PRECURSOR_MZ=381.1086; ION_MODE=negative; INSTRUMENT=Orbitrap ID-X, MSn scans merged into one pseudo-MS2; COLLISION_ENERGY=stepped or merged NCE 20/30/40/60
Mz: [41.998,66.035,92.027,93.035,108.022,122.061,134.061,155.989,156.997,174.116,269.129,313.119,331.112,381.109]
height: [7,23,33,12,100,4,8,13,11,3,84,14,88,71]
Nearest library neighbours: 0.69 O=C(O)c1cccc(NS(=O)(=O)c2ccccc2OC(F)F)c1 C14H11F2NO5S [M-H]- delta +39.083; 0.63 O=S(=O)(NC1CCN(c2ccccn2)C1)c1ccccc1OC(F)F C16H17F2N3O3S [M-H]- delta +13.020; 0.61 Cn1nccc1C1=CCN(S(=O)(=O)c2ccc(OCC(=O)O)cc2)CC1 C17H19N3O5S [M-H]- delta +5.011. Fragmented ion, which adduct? [M-H]-. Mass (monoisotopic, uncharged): 382.1163. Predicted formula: C18H20F2N2O3S. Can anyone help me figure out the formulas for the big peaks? 331.112 C17H19N2O3S-, 156.997 C6H5O3S-, 155.989 C6H4O3S-, 93.035 C6H5O-, 92.027 C6H4O-. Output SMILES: c1(OC(F)F)ccccc1S(=O)(=O)Nc1cccc2c1CN(CCC)C2.
